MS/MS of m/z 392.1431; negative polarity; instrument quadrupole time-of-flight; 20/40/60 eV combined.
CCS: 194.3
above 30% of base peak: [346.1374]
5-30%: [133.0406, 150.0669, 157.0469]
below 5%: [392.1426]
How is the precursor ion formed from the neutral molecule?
[M+HCOO]-
Mass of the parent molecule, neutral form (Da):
347.1445
Formula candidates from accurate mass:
C20H23ClFNO (-0.9 ppm), C18H19F2N3O2 (+1.0 ppm), C8H26ClN9S2 (+2.3 ppm), C11H16F3N9O (+5.5 ppm), C13H25F3NO4P (-7.0 ppm); 60 CHNOPSFCl formulas within 10 ppm
Which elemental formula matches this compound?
C18H19F2N3O2
Top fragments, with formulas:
346.1374 C18H18F2N3O2-; 157.0469 C8H7F2O-; 150.0669 C7H8N3O-; 133.0406 C7H5N2O-
RDBE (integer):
10
Tentative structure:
O=C(NCc1ccncc1)NC1CCCc2cc(OC(F)F)ccc21
